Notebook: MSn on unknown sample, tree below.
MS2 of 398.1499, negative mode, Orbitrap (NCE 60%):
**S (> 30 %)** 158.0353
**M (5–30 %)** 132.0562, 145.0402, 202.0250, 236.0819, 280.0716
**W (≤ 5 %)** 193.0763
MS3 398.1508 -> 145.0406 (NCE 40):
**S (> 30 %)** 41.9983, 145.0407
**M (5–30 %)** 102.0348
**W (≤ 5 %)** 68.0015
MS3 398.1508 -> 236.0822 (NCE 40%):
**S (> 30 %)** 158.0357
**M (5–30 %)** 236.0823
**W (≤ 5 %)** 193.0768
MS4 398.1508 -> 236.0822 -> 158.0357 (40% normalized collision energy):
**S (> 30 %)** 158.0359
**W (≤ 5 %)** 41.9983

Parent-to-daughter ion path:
C24H20N3O3- -(C16H15NO2)-> C8H5N2O-
C24H20N3O3- -(C10H10O2)-> C14H10N3O- -(C6H6)-> C8H4N3O-
- Which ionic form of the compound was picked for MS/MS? [M-H]-
- Provide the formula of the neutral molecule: C24H21N3O3
- Assigned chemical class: Benzimidazoles
- Candidate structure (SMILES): O=C(O)c1ccc2c(c1)nc(NC(=O)c1ccccc1)n2CCCc1ccccc1
